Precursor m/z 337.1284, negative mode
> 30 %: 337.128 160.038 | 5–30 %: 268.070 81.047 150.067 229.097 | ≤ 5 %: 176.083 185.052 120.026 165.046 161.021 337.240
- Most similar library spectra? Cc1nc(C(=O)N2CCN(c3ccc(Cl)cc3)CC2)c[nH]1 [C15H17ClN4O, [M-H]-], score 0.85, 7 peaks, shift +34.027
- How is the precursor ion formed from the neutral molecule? [M-H]-
- Candidate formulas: C16H17F3N4O (+0.7 ppm), C17H22O7 (-2.6 ppm), C15H27FO3S2 (-8.5 ppm); 60 CHNOPSFCl formulas within 10 ppm
- What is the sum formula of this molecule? C16H17F3N4O
- Elemental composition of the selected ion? C16H16F3N4O-
- Assigned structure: Cc1ncc(C(=O)N2CCN(c3cccc(C(F)(F)F)c3)CC2)[nH]1
- MS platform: Bruker timsTOF Pro 2
- CE: stepped 20/40/60 eV
- CCS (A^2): 183.5
